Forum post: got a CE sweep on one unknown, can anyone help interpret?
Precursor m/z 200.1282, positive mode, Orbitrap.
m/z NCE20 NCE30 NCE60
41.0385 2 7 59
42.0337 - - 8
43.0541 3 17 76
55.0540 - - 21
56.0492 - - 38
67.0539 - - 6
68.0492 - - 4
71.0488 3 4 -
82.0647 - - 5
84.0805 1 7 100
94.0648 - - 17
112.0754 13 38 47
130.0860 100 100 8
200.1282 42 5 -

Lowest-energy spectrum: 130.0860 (C6H12NO2+) on top. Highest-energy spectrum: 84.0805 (C5H10N+) on top.
adduct	[M+H]+
formula	C10H17NO3
smiles	CC(C)C(=O)N1CCC(C(=O)O)CC1
